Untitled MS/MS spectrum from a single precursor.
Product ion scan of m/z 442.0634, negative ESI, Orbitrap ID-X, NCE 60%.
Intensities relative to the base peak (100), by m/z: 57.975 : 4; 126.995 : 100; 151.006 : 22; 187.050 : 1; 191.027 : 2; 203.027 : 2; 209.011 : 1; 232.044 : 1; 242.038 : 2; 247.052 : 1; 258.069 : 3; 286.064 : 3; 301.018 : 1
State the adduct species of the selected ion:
[M-H]-
Elemental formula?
C21H18ClN3O4S
What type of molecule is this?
Organoheterocyclic compounds > Benzoxazines > Benzoxazinones
Q: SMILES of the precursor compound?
c1cc(OCC(=O)Nc2nc(-c3ccc4c(c3)NC(=O)C(C)O4)c(C)s2)ccc1Cl
